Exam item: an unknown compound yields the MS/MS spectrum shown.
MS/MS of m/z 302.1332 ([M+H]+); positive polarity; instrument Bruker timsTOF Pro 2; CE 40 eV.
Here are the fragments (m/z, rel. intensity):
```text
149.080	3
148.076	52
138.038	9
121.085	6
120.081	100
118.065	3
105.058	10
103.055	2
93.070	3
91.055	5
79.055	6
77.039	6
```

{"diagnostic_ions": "77.039 = phenyl", "formula": "C16H19N3OS", "groups": "amide; aniline nitrogen; benzene ring; thiazole", "smiles": "c1c(C(=O)NCc2csc(C3CC3)n2)cccc1N(C)C"}
